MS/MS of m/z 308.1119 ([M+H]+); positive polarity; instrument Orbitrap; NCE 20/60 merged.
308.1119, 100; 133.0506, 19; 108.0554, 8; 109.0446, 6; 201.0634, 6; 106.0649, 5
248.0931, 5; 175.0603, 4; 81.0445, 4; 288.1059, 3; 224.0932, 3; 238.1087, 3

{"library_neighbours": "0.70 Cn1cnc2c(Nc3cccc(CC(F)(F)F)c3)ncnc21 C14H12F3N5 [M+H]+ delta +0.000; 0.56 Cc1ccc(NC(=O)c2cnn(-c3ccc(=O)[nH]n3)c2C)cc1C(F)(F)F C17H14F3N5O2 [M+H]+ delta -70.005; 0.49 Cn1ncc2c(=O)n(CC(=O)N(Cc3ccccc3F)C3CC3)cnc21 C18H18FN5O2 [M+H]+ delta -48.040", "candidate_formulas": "C9H18N5O5P (+0.2 ppm), C14H12F3N5 (+0.5 ppm), C10H17F4NO5 (+1.1 ppm), C11H13F4N5O (-3.3 ppm); 16 CHNOPSFCl formulas within 5 ppm", "formula": "C14H12F3N5", "precursor_ion": "C14H13F3N5+", "fragments": "248.0931 C14H10N5+; 133.0506 C6H5N4+; 106.0649 C7H8N+", "groups": "aniline nitrogen; benzene ring; pyrazole; pyrimidine; trifluoromethyl", "smiles": "Cn1ncc2c(Nc3cccc(CC(F)(F)F)c3)ncnc21"}
